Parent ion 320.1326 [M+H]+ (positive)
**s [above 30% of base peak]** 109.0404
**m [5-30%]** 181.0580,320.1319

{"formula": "C15H15F2N5O", "rdbe": "10", "smiles": "CN(Cc1nc2ccccc2n1C(F)F)C(=O)c1cnn(C)c1", "instrument": "Bruker timsTOF Pro 2", "collision_energy": "stepped 20/40/60 eV", "ccs": "169.5"}
